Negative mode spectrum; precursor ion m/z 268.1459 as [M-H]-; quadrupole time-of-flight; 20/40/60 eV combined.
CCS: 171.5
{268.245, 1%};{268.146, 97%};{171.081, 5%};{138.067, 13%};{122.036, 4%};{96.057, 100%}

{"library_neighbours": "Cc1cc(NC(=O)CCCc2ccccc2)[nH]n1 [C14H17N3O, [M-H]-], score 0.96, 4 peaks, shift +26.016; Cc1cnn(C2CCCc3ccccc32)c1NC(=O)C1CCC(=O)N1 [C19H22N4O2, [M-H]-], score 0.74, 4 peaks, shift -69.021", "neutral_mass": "269.1528", "formula": "C16H19N3O", "smiles": "Cc1cc(NC(=O)CC2CCc3ccccc3C2)[nH]n1"}
